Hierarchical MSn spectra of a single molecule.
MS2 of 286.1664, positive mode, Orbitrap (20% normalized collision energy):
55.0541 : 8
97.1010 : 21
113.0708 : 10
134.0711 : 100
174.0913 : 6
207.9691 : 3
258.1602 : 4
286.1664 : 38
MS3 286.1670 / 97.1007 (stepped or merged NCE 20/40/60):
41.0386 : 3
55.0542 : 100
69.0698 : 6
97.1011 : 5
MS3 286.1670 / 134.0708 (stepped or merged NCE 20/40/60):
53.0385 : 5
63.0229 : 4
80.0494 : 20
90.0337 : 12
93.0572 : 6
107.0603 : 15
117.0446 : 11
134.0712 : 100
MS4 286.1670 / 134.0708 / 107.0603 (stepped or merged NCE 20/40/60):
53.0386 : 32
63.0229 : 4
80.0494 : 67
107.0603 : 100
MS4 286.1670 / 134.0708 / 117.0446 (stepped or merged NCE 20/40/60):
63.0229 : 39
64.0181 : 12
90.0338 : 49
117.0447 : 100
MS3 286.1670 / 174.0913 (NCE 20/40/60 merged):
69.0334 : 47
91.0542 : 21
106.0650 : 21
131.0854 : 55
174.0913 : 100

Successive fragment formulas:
C15H20N5O+, minus C8H7N5O gives C7H13+
C15H20N5O+, minus C4H8N4 gives C11H12NO+
{"adduct": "[M+H]+", "formula": "C15H19N5O", "smiles": "O=C(CC1CCCCC1)Nc1cccc(-n2cnnn2)c1", "name": "2-CYCLOHEXYL-N-[3-(1H-1,2,3,4-TETRAAZOL-1-YL)PHENYL]ACETAMIDE"}
